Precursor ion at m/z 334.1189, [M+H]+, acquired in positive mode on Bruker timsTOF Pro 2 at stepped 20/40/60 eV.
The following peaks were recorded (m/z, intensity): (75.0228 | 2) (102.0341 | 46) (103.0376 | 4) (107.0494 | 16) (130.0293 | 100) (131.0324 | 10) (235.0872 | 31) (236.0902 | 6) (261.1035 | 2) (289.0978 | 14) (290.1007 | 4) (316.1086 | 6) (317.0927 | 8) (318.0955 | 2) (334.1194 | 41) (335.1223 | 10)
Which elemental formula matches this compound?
C19H15N3O3
Compound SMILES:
N#Cc1ccc(C(=O)Nc2ccc(CC3CC(=O)NC3=O)cc2)cc1
